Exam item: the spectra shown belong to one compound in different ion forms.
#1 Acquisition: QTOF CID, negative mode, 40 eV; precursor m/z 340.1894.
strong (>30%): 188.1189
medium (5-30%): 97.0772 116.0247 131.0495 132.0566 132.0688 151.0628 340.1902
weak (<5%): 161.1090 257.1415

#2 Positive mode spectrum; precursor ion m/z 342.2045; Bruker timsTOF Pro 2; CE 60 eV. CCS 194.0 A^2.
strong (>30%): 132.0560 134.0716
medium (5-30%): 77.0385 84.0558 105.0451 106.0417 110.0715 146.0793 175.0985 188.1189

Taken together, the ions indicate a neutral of 341.1967 from 340.1894 as [M-H]-, 341.1972 from 342.2045 as [M+H]+.
Formula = C17H23N7O
Fragments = from the [M-H]- precursor, 188.1189 C11H14N3-, 151.0628 C6H7N4O-, 132.0566 C7H6N3-
Smiles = CCC(C)n1ncc2c(C(=O)NC(C)c3nncn3C)cc(C)nc21
